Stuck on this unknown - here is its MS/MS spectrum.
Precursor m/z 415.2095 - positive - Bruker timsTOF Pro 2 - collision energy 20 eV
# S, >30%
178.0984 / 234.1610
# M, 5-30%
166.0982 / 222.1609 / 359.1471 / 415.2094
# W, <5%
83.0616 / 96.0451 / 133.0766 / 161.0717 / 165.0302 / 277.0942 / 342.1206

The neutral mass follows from [M+H]+ as 415.2095 - 1.0073 = 414.2022 Da.
Note: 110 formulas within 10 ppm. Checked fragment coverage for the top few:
C17H27FN6O5 -1.1 ppm, 100%
C20H26N6O4 +1.6 ppm, 100%
C18H31N4O5P -2.4 ppm, 100%
Parsimony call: C20H26N6O4 (+1.6 ppm, RDBE 11) beats C17H27FN6O5, which covers the fragments equally but needs more heteroatom kinds.
Reading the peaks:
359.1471 C16H19N6O4+, loss of butene (C4H8)
234.1610 C13H20N3O+, loss of C7H7N3O3
222.1609 C12H20N3O+, loss of C8H7N3O3
178.0984 C9H12N3O+, loss of C11H15N3O3
166.0982 C8H12N3O+, loss of C12H15N3O3
161.0717 C9H9N2O+, loss of C11H18N4O3
Substructure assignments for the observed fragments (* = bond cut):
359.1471 *N1C(=O)CC(CNC(=O)c2cc([N+](=O)[O-])cnc2C)C1c1cnn(C)c1
234.1610 *CC1CC(=O)N(C(C)(C)C)C1c1cnn(C)c1
222.1609 *C1CC(=O)N(C(C)(C)C)C1c1cnn(C)c1
178.0984 *CC1CC(=O)N(*)C1c1cnn(C)c1
Identified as c1c(C2C(CNC(=O)c3cc([N+](=O)[O-])cnc3C)CC(=O)N2C(C)(C)C)cnn1C (molecular formula C20H26N6O4).
